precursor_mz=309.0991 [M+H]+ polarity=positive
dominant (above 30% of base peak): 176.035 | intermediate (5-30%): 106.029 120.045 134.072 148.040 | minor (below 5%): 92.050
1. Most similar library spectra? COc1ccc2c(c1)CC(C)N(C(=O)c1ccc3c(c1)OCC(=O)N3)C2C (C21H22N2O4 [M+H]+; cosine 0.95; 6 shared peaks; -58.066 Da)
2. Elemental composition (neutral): C16H12N4O3
3. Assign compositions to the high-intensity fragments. 176.035 C9H6NO3+; 148.040 C8H6NO2+; 134.072 C7H8N3+; 120.045 C7H6NO+; 106.029 C6H4NO+
4. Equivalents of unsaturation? 13
5. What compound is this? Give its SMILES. O=C1COc2cc(C(=O)Nc3nc4ccccc4[nH]3)ccc2N1
6. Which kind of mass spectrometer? Bruker timsTOF Pro 2
7. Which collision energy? 40 eV
8. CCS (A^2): 176.0
